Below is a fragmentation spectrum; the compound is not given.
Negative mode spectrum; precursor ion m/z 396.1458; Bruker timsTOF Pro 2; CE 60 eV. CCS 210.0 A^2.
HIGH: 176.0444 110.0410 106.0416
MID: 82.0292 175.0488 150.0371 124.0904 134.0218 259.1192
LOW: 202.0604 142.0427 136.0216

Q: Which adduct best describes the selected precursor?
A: [M-H]-
Q: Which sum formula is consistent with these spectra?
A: C18H19F4N5O
Q: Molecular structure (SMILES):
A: C(=O)(CN1CCN(c2nc(C)cc(C(F)(F)F)n2)CC1)Nc1ccc(F)cc1
